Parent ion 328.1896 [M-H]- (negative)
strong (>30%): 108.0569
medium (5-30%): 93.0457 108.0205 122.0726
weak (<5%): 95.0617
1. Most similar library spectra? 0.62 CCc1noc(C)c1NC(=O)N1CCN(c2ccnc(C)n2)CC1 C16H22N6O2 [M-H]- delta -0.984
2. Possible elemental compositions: C16H23N7O (+1.4 ppm), C12H28FN3O6 (+2.0 ppm), C15H27F4NO2 (-2.8 ppm), C11H23F4N7 (+5.4 ppm), C9H28N7O4P (+8.6 ppm); 23 CHNOPSFCl formulas within 10 ppm
3. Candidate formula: C16H23N7O
4. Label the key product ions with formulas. 122.0726 C6H8N3-, 108.0569 C5H6N3-, 93.0457 C5H5N2-
5. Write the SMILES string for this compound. Cc1nccc(N2CCN(C(=O)Nc3cnn(C(C)C)c3)CC2)n1
6. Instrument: Bruker timsTOF Pro 2
7. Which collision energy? 60 eV
8. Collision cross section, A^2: 202.8
